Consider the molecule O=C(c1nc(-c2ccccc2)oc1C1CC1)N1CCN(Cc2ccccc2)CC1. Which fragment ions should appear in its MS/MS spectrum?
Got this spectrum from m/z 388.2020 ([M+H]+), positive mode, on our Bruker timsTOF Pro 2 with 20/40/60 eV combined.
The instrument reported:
S (>30%): m/z 388.203, 184.077
M (5-30%): m/z 345.160, 276.139, 255.114, 212.072, 104.050, 91.055
W (<5%): m/z 297.147, 296.140, 113.072, 103.055
CCS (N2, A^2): 205.6
